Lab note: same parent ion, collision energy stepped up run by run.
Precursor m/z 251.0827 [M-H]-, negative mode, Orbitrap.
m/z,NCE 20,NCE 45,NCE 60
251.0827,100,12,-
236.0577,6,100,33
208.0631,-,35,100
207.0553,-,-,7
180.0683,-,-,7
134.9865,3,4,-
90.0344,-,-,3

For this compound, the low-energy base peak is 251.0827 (C15H11N2O2-) and the high-energy base peak is 208.0631 (C13H8N2O-).
1. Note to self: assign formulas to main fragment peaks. 236.0577 C14H8N2O2-, 208.0631 C13H8N2O-
2. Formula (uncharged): C15H12N2O2
3. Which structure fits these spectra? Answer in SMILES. COc1cccc(-c2nc(=O)c3ccccc3[nH]2)c1
4. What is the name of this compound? 2-(3-methoxyphenyl)quinazolin-4(3H)-one
